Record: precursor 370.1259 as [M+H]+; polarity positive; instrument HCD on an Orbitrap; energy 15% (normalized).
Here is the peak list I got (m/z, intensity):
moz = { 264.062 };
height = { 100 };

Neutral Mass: 369.1188
Formula: C18H18F3NO4
Class: Benzene and substituted derivatives / Benzoic acids and derivatives
Name: Etofenamate
Smiles: O=C(OCCOCCO)c1ccccc1Nc1cccc(C(F)(F)F)c1
